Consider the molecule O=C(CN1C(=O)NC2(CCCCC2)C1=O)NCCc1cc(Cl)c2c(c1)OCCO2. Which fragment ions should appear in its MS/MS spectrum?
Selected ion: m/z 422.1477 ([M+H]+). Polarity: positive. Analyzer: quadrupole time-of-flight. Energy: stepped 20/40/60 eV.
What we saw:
422.1488 100 C20H25ClN3O5+
197.0372 87 C10H10ClO2+
153.1029 81 C8H13N2O+
162.0681 31
181.0979 30 C9H13N2O2+
110.0969 17 C7H12N+
214.0635 15 C10H13ClNO2+
404.1381 8 C20H23ClN3O4+
125.0155 8 C7H6Cl+
209.0926 7 C10H13N2O3+
124.0763 7 C7H10NO+
CCS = 196.1
